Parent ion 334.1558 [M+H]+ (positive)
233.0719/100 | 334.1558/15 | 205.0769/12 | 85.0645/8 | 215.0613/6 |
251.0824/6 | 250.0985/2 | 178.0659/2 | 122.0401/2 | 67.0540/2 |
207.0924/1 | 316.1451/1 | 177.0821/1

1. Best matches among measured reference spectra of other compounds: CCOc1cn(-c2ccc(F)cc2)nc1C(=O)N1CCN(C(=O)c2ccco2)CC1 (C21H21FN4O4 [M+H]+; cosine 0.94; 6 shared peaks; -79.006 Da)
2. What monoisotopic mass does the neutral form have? 333.1489
3. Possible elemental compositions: C14H24ClF4NO (+0.8 ppm), C17H20FN3O3 (-1.0 ppm), C20H19N3O2 (+2.4 ppm), C11H26Cl2FN5O (-4.0 ppm); 25 CHNOPSFCl formulas within 5 ppm
4. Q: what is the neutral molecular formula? C17H20FN3O3
5. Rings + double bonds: 9
6. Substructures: amide, benzene ring, pyrazole, aryl fluoride
7. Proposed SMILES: c1cc(F)ccc1-n1cc(OCC)c(C(=O)NCC2CCCO2)n1
8. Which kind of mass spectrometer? Orbitrap ID-X
9. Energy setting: 30% (normalized)
